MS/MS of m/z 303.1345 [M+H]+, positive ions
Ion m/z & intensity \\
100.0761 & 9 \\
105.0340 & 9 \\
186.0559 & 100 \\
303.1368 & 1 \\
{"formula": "C16H18N2O4", "precursor_ion": "C16H19N2O4+", "groups": "ester; amide; benzene ring", "smiles": "Cc1noc(-c2ccccc2)c1C(=O)OCCC(=O)N(C)C", "instrument": "Bruker timsTOF Pro 2", "collision_energy": "20 eV", "ccs": "173.0"}
